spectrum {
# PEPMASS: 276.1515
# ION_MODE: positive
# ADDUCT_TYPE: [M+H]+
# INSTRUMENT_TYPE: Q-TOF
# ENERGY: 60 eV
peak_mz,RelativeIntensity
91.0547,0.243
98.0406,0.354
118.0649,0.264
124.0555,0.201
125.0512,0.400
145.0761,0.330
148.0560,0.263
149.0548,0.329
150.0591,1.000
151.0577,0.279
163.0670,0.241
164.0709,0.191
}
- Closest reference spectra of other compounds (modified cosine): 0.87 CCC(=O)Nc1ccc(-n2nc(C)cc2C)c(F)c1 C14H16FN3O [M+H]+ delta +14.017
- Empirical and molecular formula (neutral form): C15H18FN3O
- What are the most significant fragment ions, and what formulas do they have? 151.0577 C9H8FO+, 148.0560 C9H7FN+, 124.0555 C7H7FN+
- What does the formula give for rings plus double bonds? 8
- In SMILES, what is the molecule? c1cc(NC(=O)CCC)cc(F)c1-n1nc(C)cc1C
- Name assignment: N-[4-(3,5-dimethyl-1H-pyrazol-1-yl)-3-fluorophenyl]butanamide
